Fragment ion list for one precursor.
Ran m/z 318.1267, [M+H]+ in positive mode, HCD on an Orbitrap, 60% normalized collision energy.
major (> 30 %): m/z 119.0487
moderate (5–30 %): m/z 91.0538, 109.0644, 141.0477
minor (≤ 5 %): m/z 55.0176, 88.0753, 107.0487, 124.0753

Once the [M+H]+ adduct is accounted for, M = 318.1267 - 1.0073 = 317.1194 Da.
Mass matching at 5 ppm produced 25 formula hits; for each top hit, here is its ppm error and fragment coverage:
C15H21ClFNO3 +0.1 ppm, 100%
C16H19N3O2S -1.2 ppm, 100%
C13H17F2N3O4 +2.2 ppm, 100%
Coverage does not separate C16H19N3O2S from C13H17F2N3O4; the formula is C16H19N3O2S (-1.2 ppm, RDBE 9).
Reading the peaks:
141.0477 C6H9N2S+, loss of C10H11NO2
119.0487 C8H7O+, loss of C8H13N3OS
91.0538 C7H7+, loss of C9H13N3O2S
Substructure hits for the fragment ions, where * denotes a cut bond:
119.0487 *C(=O)c1cccc(C)c1
91.0538 *c1cccc(C)c1
Hence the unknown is Cc1cccc(C(=O)Nc2ncc(CN3CCOCC3)s2)c1, corresponding to C16H19N3O2S.
